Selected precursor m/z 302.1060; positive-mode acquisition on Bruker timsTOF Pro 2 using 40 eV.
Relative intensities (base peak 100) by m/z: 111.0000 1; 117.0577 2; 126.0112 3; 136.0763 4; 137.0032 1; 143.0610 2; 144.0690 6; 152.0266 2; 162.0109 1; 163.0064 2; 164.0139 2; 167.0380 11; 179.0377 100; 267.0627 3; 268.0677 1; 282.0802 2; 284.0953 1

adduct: [M+H]+
candidate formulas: C8H18Cl2FN7 (+0.8 ppm), C13H19NO5S (+1.1 ppm), C16H16ClN3O (+1.8 ppm), C14H20FNOS2 (+5.6 ppm), C12H20N3O2PS (-8.8 ppm); 38 CHNOPSFCl formulas within 10 ppm
formula: C16H16ClN3O
fragments: 179.0377 C9H8ClN2+, 167.0380 C8H8ClN2+, 144.0690 C9H8N2+
groups: alcohol; aniline nitrogen; benzene ring; imidazole; aryl chloride
smiles: Clc1ccc2c(c1)nc(CNc1cccc(CO)c1)n2C
